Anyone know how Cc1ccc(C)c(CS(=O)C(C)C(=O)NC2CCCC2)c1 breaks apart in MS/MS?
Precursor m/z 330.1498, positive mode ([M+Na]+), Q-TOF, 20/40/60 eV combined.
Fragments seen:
| m/z | rel. int. | ion |
|---|---|---|
| 106.063 | 99 | C5H9NNa+ |
| 162.090 | 64 |  |
| 163.097 | 261 | C8H14NNaO+ |
| 191.052 | 58 | C11H11OS+ |
| 211.064 | 999 | C8H14NNaO2S+ |
| 330.151 | 296 | C17H25NNaO2S+ |
CCS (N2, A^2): 263.8
